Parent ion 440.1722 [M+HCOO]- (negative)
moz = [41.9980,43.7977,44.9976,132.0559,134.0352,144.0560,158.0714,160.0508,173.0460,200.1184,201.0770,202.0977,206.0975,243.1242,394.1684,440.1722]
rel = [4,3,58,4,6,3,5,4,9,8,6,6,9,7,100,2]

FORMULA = C21H22FN5O2
DIAGNOSTIC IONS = 41.9980 = cyanate
RDBE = 13
SMILES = Cc1noc(-c2ccc(N3CCCC(C(=O)NCc4ccc(F)cc4)C3)nc2)n1
INSTRUMENT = Orbitrap ID-X
COLLISION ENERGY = NCE 15/20/60 merged
